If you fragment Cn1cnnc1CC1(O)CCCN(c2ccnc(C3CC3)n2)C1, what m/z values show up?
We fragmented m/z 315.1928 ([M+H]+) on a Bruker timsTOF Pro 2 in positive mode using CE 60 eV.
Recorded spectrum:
(96.081,12) C6H10N+
(119.061,23) C7H7N2+
(124.077,70)
(148.088,48) C8H10N3+
(151.087,33) C8H11N2O+
(162.103,68) C9H12N3+
(190.098,9) C10H12N3O+
(218.130,100) C12H16N3O+
CCS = 172.0
